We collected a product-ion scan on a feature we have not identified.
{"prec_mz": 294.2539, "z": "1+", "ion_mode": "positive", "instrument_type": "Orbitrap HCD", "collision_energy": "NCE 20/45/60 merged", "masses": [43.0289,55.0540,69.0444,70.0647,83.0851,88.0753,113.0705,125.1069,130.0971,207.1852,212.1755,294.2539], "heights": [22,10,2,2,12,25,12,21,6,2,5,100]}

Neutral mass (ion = [M+H]+): 294.2539 - 1.0073 = 293.2466 Da.
Formula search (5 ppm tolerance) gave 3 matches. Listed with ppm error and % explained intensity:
C17H31N3O -0.3 ppm, 100%
C14H32FN3O2 -4.2 ppm, 21%
C10H28FN9 +5.0 ppm, 40%
The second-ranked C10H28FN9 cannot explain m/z 88.0753, whereas C17H31N3O assigns it as C4H10NO+.
C17H31N3O is favoured by the fragmentation data (-0.3 ppm; RDBE 4).
Breaking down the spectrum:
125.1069 C7H13N2+, loss of C10H19NO
113.0705 C5H9N2O+, loss of C12H23N
88.0753 C4H10NO+, loss of C13H22N2
83.0851 C6H11+, loss of C11H21N3O
55.0540 C4H7+, loss of C13H25N3O
Fragment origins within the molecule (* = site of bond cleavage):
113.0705 *N=C(*)N1CCOCC1
88.0753 *N1CCOCC1
This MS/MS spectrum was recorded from C1CCC(N=C(NC2CCCCC2)N2CCOCC2)CC1, which has the formula C17H31N3O.
